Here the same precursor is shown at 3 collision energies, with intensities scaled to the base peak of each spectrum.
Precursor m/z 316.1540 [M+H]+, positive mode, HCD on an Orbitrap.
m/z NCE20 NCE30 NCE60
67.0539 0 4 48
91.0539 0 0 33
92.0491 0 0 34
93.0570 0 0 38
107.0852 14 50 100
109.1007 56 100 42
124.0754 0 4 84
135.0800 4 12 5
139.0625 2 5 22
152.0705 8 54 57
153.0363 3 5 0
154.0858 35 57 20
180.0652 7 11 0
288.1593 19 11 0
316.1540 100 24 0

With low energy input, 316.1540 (C18H22NO4+) is the prominent product ion; with high energy input, 107.0852 (C8H11+) is.
Fragment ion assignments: 288.1593 C17H22NO3+; 180.0652 C9H10NO3+; 154.0858 C8H12NO2+; 152.0705 C8H10NO2+; 139.0625 C7H9NO2+; 135.0800 C9H11O+; 124.0754 C7H10NO+; 109.1007 C8H13+
Elemental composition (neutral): C18H21NO4
SMILES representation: COc1ccc(N2C(=O)C3CC(C)=C(C)CC3C2=O)c(OC)c1
